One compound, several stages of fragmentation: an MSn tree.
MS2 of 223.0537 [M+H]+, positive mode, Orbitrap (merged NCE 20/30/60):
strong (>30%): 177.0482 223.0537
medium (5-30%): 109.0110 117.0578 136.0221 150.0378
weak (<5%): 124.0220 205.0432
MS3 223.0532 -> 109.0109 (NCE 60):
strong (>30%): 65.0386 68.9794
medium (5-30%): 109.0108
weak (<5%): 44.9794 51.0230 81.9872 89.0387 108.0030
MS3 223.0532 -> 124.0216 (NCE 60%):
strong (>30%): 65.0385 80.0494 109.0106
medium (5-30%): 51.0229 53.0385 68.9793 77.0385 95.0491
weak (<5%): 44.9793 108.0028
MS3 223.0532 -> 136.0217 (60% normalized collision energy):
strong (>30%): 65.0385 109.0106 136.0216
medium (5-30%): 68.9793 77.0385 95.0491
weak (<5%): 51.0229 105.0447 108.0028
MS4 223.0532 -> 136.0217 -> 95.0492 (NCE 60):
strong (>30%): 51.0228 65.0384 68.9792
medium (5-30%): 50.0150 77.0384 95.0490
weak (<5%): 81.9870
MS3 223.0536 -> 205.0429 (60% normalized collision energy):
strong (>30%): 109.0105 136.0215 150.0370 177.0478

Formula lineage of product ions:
C10H11N2O2S+ -(H2O)-> C10H9N2OS+
Formula	C10H10N2O2S
Smiles	Cc1nc(-c2cc(C(=O)O)n(C)c2)cs1
